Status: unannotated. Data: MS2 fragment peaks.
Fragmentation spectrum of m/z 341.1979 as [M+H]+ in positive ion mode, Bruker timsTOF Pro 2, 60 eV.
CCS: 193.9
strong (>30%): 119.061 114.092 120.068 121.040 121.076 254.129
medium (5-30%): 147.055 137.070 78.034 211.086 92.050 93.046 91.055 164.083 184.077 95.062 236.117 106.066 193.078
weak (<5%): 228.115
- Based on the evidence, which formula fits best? C19H24N4O2
- What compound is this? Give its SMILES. Cc1ccc(NC(=O)c2ccc(NCCNC(=O)C(C)C)nc2)cc1
